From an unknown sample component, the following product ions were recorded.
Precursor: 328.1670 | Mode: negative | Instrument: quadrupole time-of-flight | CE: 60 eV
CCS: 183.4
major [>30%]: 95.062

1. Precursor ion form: [M-H]-
2. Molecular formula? C18H23N3O3
3. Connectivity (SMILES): Cc1cc(C)n(C(C)CC(=O)Nc2cc(C(=O)O)c(C)cc2C)n1
